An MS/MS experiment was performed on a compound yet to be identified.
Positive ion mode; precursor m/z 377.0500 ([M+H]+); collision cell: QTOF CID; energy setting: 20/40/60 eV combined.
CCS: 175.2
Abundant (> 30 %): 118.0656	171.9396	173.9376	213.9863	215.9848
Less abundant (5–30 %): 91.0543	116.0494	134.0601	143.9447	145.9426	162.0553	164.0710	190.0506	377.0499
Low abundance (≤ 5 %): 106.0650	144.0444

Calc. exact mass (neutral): 376.0423
Determine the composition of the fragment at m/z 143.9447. C4H3BrN+
Which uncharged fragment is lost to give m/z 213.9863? C9H9NO2
Characteristic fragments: 91.0543 = benzyl/tropylium
What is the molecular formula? C17H17BrN2O3
Functional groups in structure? carboxylic acid; amide; benzene ring; aryl bromide
Canonical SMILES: CC(C)n1cc(Br)cc1C(=O)N1CC(C(=O)O)c2ccccc21
